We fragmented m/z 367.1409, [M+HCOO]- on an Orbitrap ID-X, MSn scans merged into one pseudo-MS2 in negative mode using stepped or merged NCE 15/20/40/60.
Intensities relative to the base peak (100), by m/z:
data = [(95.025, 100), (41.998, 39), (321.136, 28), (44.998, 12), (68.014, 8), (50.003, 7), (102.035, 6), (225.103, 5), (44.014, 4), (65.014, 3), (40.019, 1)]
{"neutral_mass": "322.1430", "formula": "C18H18N4O2", "fragments": "321.136 C18H17N4O2-, 95.025 C4H3N2O-, 41.998 CNO-", "rdbe": "12", "groups": "amide; nitrile; benzene ring; pyrimidine", "smiles": "N#Cc1ccc(C(=O)NC2CCC(Oc3ncccn3)CC2)cc1"}
